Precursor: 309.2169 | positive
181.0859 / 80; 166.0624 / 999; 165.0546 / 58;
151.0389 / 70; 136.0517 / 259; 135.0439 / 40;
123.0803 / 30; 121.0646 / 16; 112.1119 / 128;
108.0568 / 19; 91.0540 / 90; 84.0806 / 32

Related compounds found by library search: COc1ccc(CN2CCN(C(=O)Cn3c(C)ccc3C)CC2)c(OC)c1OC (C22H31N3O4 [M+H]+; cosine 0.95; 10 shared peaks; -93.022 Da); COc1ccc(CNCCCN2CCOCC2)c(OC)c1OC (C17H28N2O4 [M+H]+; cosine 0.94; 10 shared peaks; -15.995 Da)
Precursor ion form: [M+H]+
Formula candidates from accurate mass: C17H28N2O3 (-1.2 ppm), C10H28N8OS (-3.4 ppm), C10H25FN8O2 (+3.8 ppm), C17H31ClF2 (+4.5 ppm), C14H29FN2O4 (-4.9 ppm); 8 CHNOPSFCl formulas within 5 ppm
Write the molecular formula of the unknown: C17H28N2O3
Formula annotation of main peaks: 166.0624 C9H10O3+, 136.0517 C8H8O2+, 112.1119 C7H14N+
Going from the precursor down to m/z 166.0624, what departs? C8H19N2
Detected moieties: methoxy; secondary amine; tertiary amine; benzene ring; pyrrolidine
Write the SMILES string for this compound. c1cc(CNCC2CCCN2CC)c(OC)c(OC)c1OC
MS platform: Orbitrap ID-X
Collision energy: NCE 60%
